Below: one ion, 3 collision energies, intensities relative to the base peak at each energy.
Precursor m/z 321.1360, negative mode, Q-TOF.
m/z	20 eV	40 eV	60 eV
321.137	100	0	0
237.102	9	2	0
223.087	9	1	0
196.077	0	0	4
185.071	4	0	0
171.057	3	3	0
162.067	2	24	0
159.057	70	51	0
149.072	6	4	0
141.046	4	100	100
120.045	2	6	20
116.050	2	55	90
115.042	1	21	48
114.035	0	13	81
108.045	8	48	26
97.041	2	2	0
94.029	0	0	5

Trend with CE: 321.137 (C18H17N4O2-) dominant early, 141.046 (C9H5N2-) dominant late.
Adduct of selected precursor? [M-H-H2O]-. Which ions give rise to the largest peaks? 162.067 C8H8N3O-; 159.057 C9H7N2O-; 141.046 C9H5N2-; 120.045 C7H6NO-; 116.050 C8H6N-; 115.042 C8H5N-; 114.035 C8H4N-; 108.045 C6H6NO-. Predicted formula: C18H20N4O3. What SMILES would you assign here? Cc1noc(CC2(O)CCCN(C(=O)c3cccc4cc[nH]c34)C2)n1.
